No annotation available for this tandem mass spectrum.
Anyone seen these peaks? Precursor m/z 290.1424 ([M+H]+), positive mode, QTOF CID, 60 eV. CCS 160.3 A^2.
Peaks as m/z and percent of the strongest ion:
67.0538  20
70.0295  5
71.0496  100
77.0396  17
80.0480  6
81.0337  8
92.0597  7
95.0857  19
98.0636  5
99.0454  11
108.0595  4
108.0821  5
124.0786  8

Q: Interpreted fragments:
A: 99.0454 C5H7O2+; 95.0857 C7H11+; 77.0396 C6H5+; 71.0496 C4H7O+; 67.0538 C5H7+
Q: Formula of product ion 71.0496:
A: C4H7O+
Q: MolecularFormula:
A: C13H23NO4S
Q: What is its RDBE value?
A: 3
Q: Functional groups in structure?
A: amide; sulfone
Q: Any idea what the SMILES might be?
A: CC1(C)CC(NC(=O)C2(S(C)(=O)=O)CCC2)CCO1
